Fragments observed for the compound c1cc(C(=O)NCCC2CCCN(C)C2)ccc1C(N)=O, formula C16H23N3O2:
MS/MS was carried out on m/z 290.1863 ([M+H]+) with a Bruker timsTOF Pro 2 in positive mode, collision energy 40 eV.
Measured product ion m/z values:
148.040 100
126.128 39
103.018 14
120.045 10
124.111 5
98.097 3
95.085 3
Collision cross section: 176.2
